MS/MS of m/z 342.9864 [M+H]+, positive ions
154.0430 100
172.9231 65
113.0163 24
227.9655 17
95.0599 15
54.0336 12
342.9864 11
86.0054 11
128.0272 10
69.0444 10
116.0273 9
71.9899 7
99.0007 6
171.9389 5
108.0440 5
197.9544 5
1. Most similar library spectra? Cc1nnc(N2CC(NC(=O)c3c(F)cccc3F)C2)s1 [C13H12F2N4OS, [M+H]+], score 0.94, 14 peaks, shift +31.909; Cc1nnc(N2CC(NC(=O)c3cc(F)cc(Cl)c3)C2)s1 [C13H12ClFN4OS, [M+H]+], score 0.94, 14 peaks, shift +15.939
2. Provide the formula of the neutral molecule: C11H11BrN4O2S
3. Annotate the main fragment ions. 227.9655 C8H7BrNO2+, 172.9231 C5H2BrO2+, 154.0430 C6H8N3S+, 128.0272 C4H6N3S+, 116.0273 C3H6N3S+, 113.0163 C4H5N2S+, 69.0444 C3H5N2+, 54.0336 C3H4N+
4. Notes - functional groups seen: amide, furan, aryl bromide
5. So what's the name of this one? 5-Bromo-N-[1-(5-methyl-1,3,4-thiadiazol-2-yl)azetidin-3-yl]furan-2-carboxamide
6. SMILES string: Cc1nnc(N2CC(NC(=O)c3ccc(Br)o3)C2)s1
7. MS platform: Orbitrap ID-X
8. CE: 45% (normalized)
